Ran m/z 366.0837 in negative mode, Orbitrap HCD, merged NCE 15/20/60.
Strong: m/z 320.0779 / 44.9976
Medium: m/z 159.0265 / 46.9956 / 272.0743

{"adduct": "[M+HCOO]-", "neutral_mass": "321.0857", "candidate_formulas": "C16H19NO2S2 (-0.7 ppm), C12H16FNO8 (-1.5 ppm), C10H16ClF4N3O2 (-3.8 ppm), C13H20FNO3S2 (-4.3 ppm); 30 CHNOPSFCl formulas within 5 ppm", "formula": "C16H19NO2S2", "fragments": "320.0779 C16H18NO2S2-; 159.0265 C10H7S-; 46.9956 CH3S-", "neutral_losses": "CH2O2 (formic acid from the adduct) to 320.0779", "rdbe": "8", "smiles": "CSCCC(O)CNC(=O)c1ccc(-c2ccsc2)cc1"}
